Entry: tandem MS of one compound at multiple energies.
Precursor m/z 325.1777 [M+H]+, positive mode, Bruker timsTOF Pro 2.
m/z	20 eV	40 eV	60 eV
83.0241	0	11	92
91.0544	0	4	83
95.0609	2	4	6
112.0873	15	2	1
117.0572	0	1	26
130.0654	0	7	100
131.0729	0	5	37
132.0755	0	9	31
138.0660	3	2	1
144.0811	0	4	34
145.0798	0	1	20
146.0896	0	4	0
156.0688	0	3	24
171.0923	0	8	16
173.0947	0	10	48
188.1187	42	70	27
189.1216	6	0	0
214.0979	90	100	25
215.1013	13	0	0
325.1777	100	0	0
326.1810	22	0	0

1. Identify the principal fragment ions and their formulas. 214.0979 C12H12N3O+; 188.1187 C11H14N3+; 171.0923 C11H11N2+; 156.0688 C10H8N2+; 112.0873 C5H10N3+; 91.0544 C7H7+
2. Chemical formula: C17H20N6O
3. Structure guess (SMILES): Cc1n[nH]c(C)c1NC(=O)Nc1cc(-c2ccccc2C)nn1C
4. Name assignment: 3-(3,5-dimethyl-1H-pyrazol-4-yl)-1-[1-methyl-3-(2-methylphenyl)-1H-pyrazol-5-yl]urea
